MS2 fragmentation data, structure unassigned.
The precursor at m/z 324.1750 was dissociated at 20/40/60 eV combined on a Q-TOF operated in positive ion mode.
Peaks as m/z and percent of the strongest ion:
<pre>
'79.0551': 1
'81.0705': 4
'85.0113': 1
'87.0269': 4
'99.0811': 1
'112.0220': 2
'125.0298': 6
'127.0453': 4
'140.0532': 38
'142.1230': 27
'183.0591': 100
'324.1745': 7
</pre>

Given [M+H]+, one obtains M = 324.1750 - 1.0073 = 323.1677 Da.
Even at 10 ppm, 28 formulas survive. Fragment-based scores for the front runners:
C14H30NO3PS -2.1 ppm, 46%
C16H25N3O2S +3.0 ppm, 98%
C15H27ClFNO3 +4.3 ppm, 69%
C9H22FN9OS +7.8 ppm, 98%
Parsimony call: C16H25N3O2S (+3.0 ppm, RDBE 6) beats C9H22FN9OS, which covers the fragments equally but needs more heteroatom kinds.
Observed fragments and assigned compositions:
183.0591 C8H11N2OS+, loss of C8H15NO
142.1230 C8H16NO+, loss of C8H10N2OS
140.0532 C7H10NS+, loss of C9H16N2O2
127.0453 C6H9NS+, loss of C10H17N2O2
125.0298 C6H7NS+, loss of C10H19N2O2
81.0705 C6H9+, loss of C10H17N3O2S
Fragment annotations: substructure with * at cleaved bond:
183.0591 *C(=O)NCCc1ncc(CC)s1
142.1230 *N1CCOC2(CCCC2)C1
140.0532 *CCc1ncc(CC)s1
127.0453 *Cc1ncc(CC)s1
Solution: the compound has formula C16H25N3O2S and SMILES CCc1cnc(CCNC(=O)N2CCOC3(CCCC3)C2)s1.
